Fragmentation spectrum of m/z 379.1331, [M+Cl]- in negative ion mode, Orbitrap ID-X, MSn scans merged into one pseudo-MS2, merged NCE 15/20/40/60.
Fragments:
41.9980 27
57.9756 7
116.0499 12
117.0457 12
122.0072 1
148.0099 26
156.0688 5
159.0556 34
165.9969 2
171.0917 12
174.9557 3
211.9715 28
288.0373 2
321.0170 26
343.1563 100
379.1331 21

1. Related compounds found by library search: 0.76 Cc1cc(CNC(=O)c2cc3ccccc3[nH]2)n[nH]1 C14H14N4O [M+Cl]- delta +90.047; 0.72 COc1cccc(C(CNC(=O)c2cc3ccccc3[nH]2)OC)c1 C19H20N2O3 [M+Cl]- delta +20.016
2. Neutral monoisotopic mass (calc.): 344.1637
3. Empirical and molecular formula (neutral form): C21H20N4O
4. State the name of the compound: N-{2-[4-(1-methyl-1H-pyrazol-5-yl)phenyl]ethyl}-1H-indole-2-carboxamide
5. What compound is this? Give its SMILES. Cn1nccc1-c1ccc(CCNC(=O)c2cc3ccccc3[nH]2)cc1
